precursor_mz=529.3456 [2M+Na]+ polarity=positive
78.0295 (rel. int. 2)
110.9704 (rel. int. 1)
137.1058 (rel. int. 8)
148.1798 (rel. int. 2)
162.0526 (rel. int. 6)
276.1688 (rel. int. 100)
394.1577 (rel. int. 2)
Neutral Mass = 253.1790
Formula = C13H23N3O2
Fragments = 276.1688 C13H23N3NaO2+; 162.0526 C7H9NNaO2+; 137.1058 C6H14N2Na+
Groups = amide; lactam; primary amine; piperidine
Smiles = NCC1CCCCN1C(=O)CCN1CCCC1=O
Instrument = Bruker timsTOF Pro 2
Collision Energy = 60 eV
Ccs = 231.2
